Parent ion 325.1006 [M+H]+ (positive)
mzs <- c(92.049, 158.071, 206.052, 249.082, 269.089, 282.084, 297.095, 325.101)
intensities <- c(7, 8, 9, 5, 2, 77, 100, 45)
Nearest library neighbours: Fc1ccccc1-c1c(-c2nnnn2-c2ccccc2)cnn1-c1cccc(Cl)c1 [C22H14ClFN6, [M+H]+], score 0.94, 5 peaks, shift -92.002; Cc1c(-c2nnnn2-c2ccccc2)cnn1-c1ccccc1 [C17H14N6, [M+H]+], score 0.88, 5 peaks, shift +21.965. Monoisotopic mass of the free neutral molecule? 324.0935. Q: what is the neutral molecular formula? C16H10F2N6. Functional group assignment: benzene ring, pyrazole, aryl fluoride. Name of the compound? 5-[5-(3,5-difluorophenyl)-1H-pyrazol-4-yl]-1-phenyl-1H-tetraazole. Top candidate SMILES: Fc1cc(F)cc(-c2[nH]ncc2-c2nnnn2-c2ccccc2)c1. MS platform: Orbitrap ID-X. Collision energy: 20% (normalized).
